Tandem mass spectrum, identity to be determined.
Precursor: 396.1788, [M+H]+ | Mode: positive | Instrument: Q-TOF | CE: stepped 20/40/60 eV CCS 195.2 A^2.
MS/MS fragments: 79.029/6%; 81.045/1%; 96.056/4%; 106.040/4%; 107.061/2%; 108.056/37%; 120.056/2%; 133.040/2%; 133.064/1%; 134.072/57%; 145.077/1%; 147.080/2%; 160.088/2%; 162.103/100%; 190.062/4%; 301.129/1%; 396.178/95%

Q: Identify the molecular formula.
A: C19H21N7O3
Q: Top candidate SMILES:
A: n1(C)c(=O)n(C)c(=O)c2ccc(C(=O)NC3CCCN(c4ncccn4)C3)nc21
Q: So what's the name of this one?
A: 1,3-dimethyl-2,4-dioxo-N-[1-(pyrimidin-2-yl)piperidin-3-yl]-1H,2H,3H,4H-pyrido[2,3-d]pyrimidine-7-carboxamide
